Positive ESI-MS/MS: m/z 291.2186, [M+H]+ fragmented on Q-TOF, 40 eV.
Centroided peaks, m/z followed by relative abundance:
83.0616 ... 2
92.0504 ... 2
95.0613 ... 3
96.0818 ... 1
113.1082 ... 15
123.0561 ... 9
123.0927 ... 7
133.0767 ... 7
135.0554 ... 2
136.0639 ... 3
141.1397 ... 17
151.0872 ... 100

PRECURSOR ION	C16H27N4O+
FORMULA	C16H26N4O
NAME	1'-[3-methyl-5-(propan-2-yl)-1H-pyrazole-4-carbonyl]-1,3'-bipyrrolidine
SMILES	Cc1n[nH]c(C(C)C)c1C(=O)N1CCC(N2CCCC2)C1
